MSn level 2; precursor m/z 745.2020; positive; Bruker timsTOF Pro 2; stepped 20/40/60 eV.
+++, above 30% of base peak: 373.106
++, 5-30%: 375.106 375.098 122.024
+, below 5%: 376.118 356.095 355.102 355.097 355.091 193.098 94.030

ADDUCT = [2M+H]+
FORMULA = C18H17ClN4O3
FRAGMENTS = 373.106 C18H18ClN4O3+, 122.024 C6H4NO2+
SMILES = CCCN(Cc1nc2cc(Cl)ccc2c(=O)[nH]1)C(=O)c1cc[nH]c(=O)c1
